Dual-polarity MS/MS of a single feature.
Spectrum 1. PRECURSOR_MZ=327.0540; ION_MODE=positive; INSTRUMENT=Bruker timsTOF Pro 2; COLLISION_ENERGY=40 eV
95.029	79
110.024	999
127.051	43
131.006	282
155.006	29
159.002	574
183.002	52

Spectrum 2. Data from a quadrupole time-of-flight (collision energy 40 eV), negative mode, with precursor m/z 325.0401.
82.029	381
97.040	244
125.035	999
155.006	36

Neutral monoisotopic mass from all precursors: 326.0467 from 327.0540 as [M+H]+, 326.0474 from 325.0401 as [M-H]-.
formula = C14H12ClFN2O4
fragments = from the [M-H]- precursor, 155.006 C8H5ClF-; 125.035 C5H5N2O2-; 97.040 C4H5N2O-; 82.029 C4H4NO-
smiles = Cc1ocnc1C(=O)NC(CC(=O)O)c1ccc(Cl)c(F)c1
